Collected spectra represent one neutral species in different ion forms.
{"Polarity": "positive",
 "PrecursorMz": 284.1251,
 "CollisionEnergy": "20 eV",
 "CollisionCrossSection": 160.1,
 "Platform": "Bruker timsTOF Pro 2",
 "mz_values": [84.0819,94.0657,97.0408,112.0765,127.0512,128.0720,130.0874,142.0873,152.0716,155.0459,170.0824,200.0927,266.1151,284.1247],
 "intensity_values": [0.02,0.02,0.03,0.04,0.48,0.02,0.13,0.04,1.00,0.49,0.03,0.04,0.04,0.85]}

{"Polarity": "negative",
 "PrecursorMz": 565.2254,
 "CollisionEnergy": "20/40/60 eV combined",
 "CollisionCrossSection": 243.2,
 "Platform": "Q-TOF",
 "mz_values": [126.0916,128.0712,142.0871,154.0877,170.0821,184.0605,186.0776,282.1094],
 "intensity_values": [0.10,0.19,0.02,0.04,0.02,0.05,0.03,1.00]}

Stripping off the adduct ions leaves 283.1178 from 284.1251 as [M+H]+, 283.1163 from 565.2254 as [2M-H]-.
1. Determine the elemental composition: C12H17N3O5
2. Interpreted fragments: from the [M+H]+ precursor, 200.0927 C9H14NO4+, 155.0459 C6H7N2O3+, 152.0716 C8H10NO2+, 130.0874 C6H12NO2+, 127.0512 C5H7N2O2+
3. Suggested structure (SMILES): Cc1noc(COCC(=O)N2CCCC(C(=O)O)C2)n1
